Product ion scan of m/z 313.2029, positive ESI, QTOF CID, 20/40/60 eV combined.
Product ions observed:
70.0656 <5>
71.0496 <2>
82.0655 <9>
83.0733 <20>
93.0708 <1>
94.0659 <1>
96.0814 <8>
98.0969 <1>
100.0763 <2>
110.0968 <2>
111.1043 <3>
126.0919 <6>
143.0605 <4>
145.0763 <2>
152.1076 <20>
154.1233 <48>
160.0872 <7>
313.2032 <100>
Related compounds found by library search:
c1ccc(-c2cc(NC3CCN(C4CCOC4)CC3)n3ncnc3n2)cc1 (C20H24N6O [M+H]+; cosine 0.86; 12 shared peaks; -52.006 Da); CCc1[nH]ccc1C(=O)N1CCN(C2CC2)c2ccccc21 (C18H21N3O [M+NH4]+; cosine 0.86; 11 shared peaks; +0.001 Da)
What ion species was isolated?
[M+H]+
Formula:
C18H24N4O
Assign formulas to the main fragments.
160.0872 C9H10N3+, 154.1233 C9H16NO+, 152.1076 C9H14NO+, 126.0919 C7H12NO+, 96.0814 C6H10N+, 83.0733 C5H9N+, 82.0655 C5H8N+, 70.0656 C4H8N+
Suggested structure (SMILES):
Cc1ccc2ncnc(NC3CCN(C4CCOC4)CC3)c2c1
Molecule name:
6-methyl-N-[1-(oxolan-3-yl)piperidin-4-yl]quinazolin-4-amine
